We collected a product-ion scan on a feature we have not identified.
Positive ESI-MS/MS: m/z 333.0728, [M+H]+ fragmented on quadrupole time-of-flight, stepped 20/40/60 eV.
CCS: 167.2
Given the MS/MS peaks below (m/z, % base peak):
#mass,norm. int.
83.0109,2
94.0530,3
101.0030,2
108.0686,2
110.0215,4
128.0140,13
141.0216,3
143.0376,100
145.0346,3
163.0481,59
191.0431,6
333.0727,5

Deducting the [M+H]+ adduct from the precursor gives 333.0728 - 1.0073 = 332.0655 Da.
Taking C13H12ClF3N4O from the 98 candidates at 10 ppm (+1.1 ppm error, RDBE 8).
Assign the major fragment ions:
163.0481 C6H6F3N2+, loss of C7H7ClN2O
143.0376 C6H8ClN2+, loss of C7H5F3N2O
128.0140 C8H2NO+, loss of C5H11ClF3N3
94.0530 C5H6N2+, loss of C8H7ClF3N2O
Match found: C13H12ClF3N4O / CN(C(=O)Cc1ccn(CC(F)(F)F)n1)c1ccc(Cl)cn1
